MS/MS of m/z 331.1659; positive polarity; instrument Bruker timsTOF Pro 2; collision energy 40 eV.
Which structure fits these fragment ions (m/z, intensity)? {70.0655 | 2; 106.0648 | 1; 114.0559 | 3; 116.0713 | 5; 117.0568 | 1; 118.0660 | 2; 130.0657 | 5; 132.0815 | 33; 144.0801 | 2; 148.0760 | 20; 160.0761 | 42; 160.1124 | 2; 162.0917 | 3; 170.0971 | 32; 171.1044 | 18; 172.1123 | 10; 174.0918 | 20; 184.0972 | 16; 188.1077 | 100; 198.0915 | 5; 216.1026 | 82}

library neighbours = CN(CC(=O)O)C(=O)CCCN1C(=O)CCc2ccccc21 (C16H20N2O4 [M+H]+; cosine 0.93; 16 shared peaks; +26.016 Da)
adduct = [M+H]+
formula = C18H22N2O4
fragments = 216.1026 C13H14NO2+, 188.1077 C12H14NO+, 174.0918 C11H12NO+, 171.1044 C12H13N+, 170.0971 C12H12N+, 160.0761 C10H10NO+, 148.0760 C9H10NO+, 132.0815 C9H10N+
groups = carboxylic acid, amide, lactam, benzene ring, pyrrolidine
smiles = O=C(O)C1CCCN1C(=O)CCCN1C(=O)CCc2ccccc21
